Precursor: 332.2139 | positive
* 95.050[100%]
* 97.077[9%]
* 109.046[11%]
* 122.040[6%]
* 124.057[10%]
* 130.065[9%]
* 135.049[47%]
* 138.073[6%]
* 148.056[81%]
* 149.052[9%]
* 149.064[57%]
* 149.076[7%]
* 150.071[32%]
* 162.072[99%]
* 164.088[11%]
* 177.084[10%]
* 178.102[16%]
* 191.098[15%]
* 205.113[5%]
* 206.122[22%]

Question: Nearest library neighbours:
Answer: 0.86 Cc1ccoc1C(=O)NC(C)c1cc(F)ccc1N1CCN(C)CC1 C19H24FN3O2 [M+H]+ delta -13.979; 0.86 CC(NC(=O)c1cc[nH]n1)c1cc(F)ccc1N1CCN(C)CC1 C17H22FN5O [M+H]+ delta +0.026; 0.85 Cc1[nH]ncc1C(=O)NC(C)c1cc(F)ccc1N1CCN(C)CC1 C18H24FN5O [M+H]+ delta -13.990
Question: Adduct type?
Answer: [M+H]+
Question: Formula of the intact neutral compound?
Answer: C19H26FN3O
Question: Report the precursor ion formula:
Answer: C19H27FN3O+
Question: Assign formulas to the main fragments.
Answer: 162.072 C10H9FN+; 149.064 C9H8FN+; 148.056 C9H7FN+; 135.049 C8H6FN+; 95.050 C6H7O+
Question: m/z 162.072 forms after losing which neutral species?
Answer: C9H18N2O
Question: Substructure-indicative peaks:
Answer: 109.046 = fluorobenzyl
Question: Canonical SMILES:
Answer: Cc1ccc(CNC(C)c2cc(F)ccc2N2CCN(C)CC2)o1
Question: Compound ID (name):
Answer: {1-[5-fluoro-2-(4-methylpiperazin-1-yl)phenyl]ethyl}[(5-methylfuran-2-yl)methyl]amine
Question: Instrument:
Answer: Bruker timsTOF Pro 2
Question: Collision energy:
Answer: 60 eV
Question: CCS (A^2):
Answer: 268.4
